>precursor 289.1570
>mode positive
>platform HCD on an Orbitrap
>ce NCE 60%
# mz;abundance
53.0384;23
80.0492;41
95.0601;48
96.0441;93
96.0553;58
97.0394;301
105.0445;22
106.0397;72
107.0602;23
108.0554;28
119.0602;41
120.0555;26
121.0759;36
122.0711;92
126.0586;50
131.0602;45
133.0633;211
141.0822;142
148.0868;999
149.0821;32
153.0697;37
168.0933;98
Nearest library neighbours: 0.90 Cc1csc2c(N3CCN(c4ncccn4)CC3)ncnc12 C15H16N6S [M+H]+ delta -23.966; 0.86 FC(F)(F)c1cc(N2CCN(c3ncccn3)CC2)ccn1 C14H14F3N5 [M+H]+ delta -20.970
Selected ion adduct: [M+H]+
Formula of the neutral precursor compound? C14H17FN6
Which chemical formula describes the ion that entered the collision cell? C14H18FN6+
Interpreted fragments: 168.0933 C8H11FN3+; 148.0868 C8H10N3+; 122.0711 C6H8N3+; 106.0397 C5H4N3+; 96.0553 C4H6N3+
What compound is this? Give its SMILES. CCc1ncnc(N2CCN(c3ncccn3)CC2)c1F
Compound: 4-ethyl-5-fluoro-6-[4-(pyrimidin-2-yl)piperazin-1-yl]pyrimidine
